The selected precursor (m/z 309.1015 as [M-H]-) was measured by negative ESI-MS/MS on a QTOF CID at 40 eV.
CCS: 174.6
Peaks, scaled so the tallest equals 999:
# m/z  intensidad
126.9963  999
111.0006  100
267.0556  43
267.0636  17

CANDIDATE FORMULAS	C10H16F2N4O5 (-0.3 ppm), C15H19ClN2O3 (+1.1 ppm), C12H20ClFN2O4 (-2.5 ppm), C13H16ClFN6 (-6.8 ppm), C12H18F3N2O2P (+9.6 ppm); 46 CHNOPSFCl formulas within 10 ppm
FORMULA	C15H19ClN2O3
NEUTRAL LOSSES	C3H6 (propene) to 267.0556
SMILES	CCCOc1ccc(Cl)cc1C(=O)NCC1CCC(=O)N1
NAME	5-chloro-N-[(5-oxopyrrolidin-2-yl)methyl]-2-propoxybenzamide
